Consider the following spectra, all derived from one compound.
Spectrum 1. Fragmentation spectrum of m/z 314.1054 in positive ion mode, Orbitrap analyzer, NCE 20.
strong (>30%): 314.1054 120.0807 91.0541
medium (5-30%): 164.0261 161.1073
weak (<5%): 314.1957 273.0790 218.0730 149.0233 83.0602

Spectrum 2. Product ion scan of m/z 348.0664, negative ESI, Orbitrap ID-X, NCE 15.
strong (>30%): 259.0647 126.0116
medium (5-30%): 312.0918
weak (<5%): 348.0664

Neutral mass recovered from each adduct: 313.0981 from 314.1054 as [M+H]+, 313.0970 from 348.0664 as [M+Cl]-.
Based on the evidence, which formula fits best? C17H16ClN3O. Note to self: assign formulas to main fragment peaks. from the [M+H]+ precursor, 161.1073 C10H13N2+, 120.0807 C8H10N+, 91.0541 C7H7+, 83.0602 C4H7N2+. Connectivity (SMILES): N#CCCN(Cc1ccccc1)C(=O)Nc1ccc(Cl)cc1. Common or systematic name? 1-benzyl-3-(4-chlorophenyl)-1-(2-cyanoethyl)urea.
